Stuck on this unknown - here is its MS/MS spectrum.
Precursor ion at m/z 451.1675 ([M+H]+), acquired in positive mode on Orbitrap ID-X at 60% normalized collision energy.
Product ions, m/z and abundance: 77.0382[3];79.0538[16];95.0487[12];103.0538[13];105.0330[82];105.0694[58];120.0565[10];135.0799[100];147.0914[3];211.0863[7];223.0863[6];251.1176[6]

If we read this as [M+H]+, the neutral should be 451.1675 - 1.0073 = 450.1602 Da.
Taking C25H26N2O4S from the 127 candidates at 5 ppm (-2.5 ppm error, RDBE 14).
Assign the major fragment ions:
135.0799 C9H11O+, loss of C16H16N2O3S
120.0565 C8H8O+, loss of C17H19N2O3S
105.0694 C8H9+, loss of C17H18N2O4S
105.0330 C7H5O+, loss of C18H22N2O3S; benzoyl
103.0538 C8H7+, loss of C17H20N2O4S
95.0487 C6H7O+, loss of C19H20N2O3S
79.0538 C6H7+, loss of C19H20N2O4S
Annotation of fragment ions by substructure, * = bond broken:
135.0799 *CCc1ccc(OC)cc1
120.0565 *Cc1ccc(OC)cc1
105.0694 *CCc1ccc(*)cc1
105.0330 *C(=O)c1ccccc1
Confirmed: O(C)c1ccc(CCS(=O)(=O)Nc2ccc3c(c2)N(C(=O)c2ccccc2)CCC3)cc1 (C25H26N2O4S).
